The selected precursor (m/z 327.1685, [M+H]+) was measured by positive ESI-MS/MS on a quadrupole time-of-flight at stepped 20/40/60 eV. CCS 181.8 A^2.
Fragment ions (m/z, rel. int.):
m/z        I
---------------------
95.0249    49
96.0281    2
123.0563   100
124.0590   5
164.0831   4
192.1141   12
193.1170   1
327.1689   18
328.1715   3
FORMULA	C15H18N8O
SMILES	CCn1cc(C(=O)N2CCN(c3cncc4ncnn34)CC2)cn1
